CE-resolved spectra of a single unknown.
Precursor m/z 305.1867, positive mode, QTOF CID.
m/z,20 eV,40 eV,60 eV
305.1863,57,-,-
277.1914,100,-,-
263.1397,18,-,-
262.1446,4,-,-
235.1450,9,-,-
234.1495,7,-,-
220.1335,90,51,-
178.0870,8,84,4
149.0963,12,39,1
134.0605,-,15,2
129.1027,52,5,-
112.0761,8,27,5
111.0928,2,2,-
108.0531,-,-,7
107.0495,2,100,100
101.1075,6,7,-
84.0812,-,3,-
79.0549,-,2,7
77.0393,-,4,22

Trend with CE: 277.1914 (C16H25N2O2+) dominant early, 107.0495 (C7H7O+) dominant late.
Adduct: [M+H]+
Fragments: 277.1914 C16H25N2O2+; 263.1397 C14H19N2O3+; 220.1335 C13H18NO2+; 178.0870 C10H12NO2+; 149.0963 C10H13O+; 134.0605 C8H8NO+; 129.1027 C6H13N2O+; 112.0761 C6H10NO+
Formula: C17H24N2O3
Smiles: CC(C)Oc1cccc(CC(=O)N2CCNC(=O)C2(C)C)c1
